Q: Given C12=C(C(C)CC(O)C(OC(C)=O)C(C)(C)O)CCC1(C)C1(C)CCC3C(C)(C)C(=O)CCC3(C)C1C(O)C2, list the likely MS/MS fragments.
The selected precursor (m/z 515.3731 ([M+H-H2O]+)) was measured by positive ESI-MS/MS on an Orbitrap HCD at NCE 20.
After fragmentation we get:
# INTENSE (30-100%)
97.0645 [C6H9O+]	121.1009 [C9H13+]	147.1168 [C11H15+]	151.1118 [C10H15O+]	201.1639 [C15H21+]	205.1592 [C14H21O+]	207.1746 [C14H23O+]	219.1749 [C15H23O+]	339.2692 [C24H35O+]	365.2850 [C26H37O+]	383.2958 [C26H39O2+]	515.3745 [C32H51O5+]
